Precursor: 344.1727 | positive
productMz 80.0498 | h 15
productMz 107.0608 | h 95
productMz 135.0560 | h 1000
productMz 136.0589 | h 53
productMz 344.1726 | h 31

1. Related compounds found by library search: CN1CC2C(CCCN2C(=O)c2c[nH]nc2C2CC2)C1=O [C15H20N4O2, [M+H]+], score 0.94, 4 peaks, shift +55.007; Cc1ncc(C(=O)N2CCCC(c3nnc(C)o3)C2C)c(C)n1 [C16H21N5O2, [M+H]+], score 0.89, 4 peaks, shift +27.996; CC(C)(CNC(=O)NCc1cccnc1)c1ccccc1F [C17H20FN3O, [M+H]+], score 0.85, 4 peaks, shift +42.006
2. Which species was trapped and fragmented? [M+H]+
3. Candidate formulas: C16H26ClN3O3 (-2.5 ppm), C17H21N5O3 (+2.9 ppm), C9H26ClN9OS (-4.5 ppm), C14H31ClNO4P (-7.3 ppm), C14H22F5N3O (-8.4 ppm); 42 CHNOPSFCl formulas within 10 ppm
4. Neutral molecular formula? C17H21N5O3
5. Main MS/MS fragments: 135.0560 C7H7N2O+, 107.0608 C6H7N2+
6. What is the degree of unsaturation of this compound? 10
7. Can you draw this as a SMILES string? CC1OCCN(C(=O)c2c[nH]nc2C2CC2)C1c1nc(C2CC2)no1
8. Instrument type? Bruker timsTOF Pro 2
9. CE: 20 eV
10. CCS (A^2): 182.6
